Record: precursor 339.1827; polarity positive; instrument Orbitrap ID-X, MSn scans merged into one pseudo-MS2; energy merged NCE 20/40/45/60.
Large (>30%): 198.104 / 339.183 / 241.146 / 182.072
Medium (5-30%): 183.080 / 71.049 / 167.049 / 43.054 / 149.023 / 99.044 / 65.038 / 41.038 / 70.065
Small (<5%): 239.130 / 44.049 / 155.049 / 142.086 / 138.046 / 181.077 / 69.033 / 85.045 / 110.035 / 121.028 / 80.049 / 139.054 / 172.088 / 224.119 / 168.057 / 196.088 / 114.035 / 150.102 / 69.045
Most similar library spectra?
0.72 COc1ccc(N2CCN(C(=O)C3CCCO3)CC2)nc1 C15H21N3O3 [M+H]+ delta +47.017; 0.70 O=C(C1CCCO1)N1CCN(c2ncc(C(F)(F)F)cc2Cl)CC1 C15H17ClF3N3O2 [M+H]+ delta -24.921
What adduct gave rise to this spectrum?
[M+H]+
Top-ranked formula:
C16H23FN4O3
Peak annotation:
241.146 C11H18FN4O+; 198.104 C9H13FN3O+; 182.072 C8H9FN3O+; 71.049 C4H7O+; 43.054 C3H7+
Please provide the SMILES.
CC(C)c1nc(N2CCN(C(=O)C3CCOC3)CC2)[nH]c(=O)c1F
